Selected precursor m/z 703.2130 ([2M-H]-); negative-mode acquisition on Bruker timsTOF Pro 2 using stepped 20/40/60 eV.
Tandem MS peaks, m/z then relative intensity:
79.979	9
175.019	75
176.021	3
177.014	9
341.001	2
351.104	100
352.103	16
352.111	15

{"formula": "C16H20N2O5S", "fragments": "175.019 C5H7N2O3S-, 79.979 H2NO2S-", "smiles": "Cc1ccc(CC(CNS(=O)(=O)c2c(C)noc2C)C(=O)O)cc1"}
